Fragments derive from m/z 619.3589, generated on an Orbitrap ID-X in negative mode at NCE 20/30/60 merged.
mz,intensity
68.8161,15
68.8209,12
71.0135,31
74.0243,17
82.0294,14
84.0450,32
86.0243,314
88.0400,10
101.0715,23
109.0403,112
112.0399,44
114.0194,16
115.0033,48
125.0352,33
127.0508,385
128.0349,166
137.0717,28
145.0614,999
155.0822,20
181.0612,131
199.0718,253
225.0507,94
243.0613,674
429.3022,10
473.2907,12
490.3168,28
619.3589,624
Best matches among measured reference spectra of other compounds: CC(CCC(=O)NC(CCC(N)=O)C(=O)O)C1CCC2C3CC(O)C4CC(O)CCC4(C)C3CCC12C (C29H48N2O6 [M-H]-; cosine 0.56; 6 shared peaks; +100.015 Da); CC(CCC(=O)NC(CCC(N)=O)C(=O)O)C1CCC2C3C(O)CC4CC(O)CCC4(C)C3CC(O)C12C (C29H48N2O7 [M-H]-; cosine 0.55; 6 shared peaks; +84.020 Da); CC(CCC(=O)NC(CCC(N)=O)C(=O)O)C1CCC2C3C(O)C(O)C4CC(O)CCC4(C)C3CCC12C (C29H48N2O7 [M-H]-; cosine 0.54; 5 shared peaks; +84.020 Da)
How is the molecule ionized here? [M-H]-
Formula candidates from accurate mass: C37H58ClFS2 (+1.5 ppm), C33H52N2O9 (-1.8 ppm), C36H54ClFO5 (+2.9 ppm), C34H56N2O4S2 (-3.2 ppm), C25H52F3N6O6P (+3.8 ppm); 165 CHNOPSFCl formulas within 5 ppm
Give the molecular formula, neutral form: C33H52N2O9
Label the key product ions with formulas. 243.0613 C9H11N2O6-; 199.0718 C8H11N2O4-; 181.0612 C8H9N2O3-; 145.0614 C5H9N2O3-; 128.0349 C5H6NO3-; 127.0508 C5H7N2O2-; 109.0403 C5H5N2O-; 86.0243 C3H4NO2-
Number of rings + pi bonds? 9
Anyone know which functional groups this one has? carboxylic acid; ester; amide; primary amine; steroid-type tetracycle
Predicted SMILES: CC(CCC(=O)O)C1CCC2C3CCC4CC(OC(=O)C(CC(=O)O)NC(=O)CCC(N)C(=O)O)CCC4(C)C3CCC12C
What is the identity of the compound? GSTO-IN-2
